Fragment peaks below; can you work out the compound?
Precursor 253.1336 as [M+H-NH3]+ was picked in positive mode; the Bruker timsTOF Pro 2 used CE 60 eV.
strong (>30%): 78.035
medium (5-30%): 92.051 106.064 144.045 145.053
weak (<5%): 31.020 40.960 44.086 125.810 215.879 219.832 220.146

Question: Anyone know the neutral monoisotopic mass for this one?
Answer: 269.1528
Question: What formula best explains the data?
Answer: C16H19N3O
Question: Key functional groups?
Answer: amide; primary amine; benzene ring; pyridine
Question: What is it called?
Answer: 2-amino-N-methyl-2-phenyl-N-[2-(pyridin-2-yl)ethyl]acetamide
Question: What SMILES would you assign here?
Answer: CN(CCc1ccccn1)C(=O)C(N)c1ccccc1
